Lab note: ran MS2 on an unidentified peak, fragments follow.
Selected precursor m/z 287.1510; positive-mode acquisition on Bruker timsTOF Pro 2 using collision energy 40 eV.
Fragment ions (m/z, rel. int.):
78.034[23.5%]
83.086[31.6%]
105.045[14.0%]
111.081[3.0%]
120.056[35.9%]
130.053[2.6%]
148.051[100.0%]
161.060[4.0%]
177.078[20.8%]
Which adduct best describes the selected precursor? [M+H]+. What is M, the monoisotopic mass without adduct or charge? 286.1430. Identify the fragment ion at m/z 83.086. C6H11+. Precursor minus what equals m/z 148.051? C8H13NO. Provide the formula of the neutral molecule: C15H18N4O2. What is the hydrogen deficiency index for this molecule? 9. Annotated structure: CC1(C)CC(C(=O)NCc2nc(-c3ccccn3)no2)C1.
